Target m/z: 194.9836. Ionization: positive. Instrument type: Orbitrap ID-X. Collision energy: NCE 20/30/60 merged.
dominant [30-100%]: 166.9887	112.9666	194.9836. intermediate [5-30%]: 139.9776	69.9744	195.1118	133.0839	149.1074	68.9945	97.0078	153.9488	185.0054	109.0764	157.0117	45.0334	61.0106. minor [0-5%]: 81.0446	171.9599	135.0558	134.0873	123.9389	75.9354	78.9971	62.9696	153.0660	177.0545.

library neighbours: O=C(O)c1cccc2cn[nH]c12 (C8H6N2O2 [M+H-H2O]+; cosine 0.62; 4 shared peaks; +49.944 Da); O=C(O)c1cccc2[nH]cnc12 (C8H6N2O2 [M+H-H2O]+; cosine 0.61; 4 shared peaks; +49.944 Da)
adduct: [M+H-H2O]+
candidate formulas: C5H3F3N2O2S (+0.7 ppm), C6H7F2O2PS (-1.7 ppm), C10H6ClFS (+2.9 ppm), C9H5ClO4 (-3.5 ppm); 8 CHNOPSFCl formulas within 5 ppm
formula: C5H3F3N2O2S
fragments: 166.9887 C4H2F3N2S+, 68.9945 CF3+
smiles: Nc1nc(C(=O)O)c(C(F)(F)F)s1
